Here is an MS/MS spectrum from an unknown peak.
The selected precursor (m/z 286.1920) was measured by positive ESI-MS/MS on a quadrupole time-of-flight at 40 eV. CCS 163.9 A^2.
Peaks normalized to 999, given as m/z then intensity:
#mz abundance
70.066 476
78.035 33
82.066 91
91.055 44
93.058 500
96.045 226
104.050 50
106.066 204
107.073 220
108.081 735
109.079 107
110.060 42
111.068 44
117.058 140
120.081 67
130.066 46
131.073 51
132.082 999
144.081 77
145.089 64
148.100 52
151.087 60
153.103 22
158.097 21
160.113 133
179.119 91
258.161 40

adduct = [M+H]+
formula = C17H23N3O
groups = amide, aniline nitrogen, nitrile, benzene ring, pyrrolidine
smiles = CN(c1ccccc1)C1CCN(C(=O)CC(C)(C)C#N)C1
name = 2,2-dimethyl-4-{3-[methyl(phenyl)amino]pyrrolidin-1-yl}-4-oxobutanenitrile
